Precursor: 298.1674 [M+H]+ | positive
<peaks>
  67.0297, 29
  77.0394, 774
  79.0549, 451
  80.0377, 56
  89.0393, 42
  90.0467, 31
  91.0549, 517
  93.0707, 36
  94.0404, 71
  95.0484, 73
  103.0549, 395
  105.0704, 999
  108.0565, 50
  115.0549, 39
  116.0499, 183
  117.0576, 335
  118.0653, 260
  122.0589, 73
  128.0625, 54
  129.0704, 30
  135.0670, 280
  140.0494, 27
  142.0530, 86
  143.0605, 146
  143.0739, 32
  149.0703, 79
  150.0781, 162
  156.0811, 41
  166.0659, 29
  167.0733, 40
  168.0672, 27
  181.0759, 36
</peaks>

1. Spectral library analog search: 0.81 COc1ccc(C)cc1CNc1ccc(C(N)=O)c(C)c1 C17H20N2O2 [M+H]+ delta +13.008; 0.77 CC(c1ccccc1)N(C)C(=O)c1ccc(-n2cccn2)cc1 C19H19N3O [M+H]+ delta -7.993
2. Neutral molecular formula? C16H19N5O
3. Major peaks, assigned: 105.0704 C8H9+; 103.0549 C8H7+; 91.0549 C7H7+; 79.0549 C6H7+; 77.0394 C6H5+
4. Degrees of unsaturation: 10
5. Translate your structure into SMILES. CCOCc1ccccc1CNc1ccc2nc(C)nn2n1
6. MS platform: Bruker timsTOF Pro 2
7. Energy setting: 60 eV
